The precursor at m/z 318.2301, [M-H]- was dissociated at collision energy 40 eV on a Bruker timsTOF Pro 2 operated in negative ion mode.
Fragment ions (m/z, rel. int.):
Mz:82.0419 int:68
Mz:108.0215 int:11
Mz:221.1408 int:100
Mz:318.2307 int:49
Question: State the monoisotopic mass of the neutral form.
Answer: 319.2372
Question: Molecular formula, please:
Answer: C17H29N5O
Question: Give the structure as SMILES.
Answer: CC1CC(C(=O)Nc2ccn(C3CCN(C)CC3)n2)CCN1C
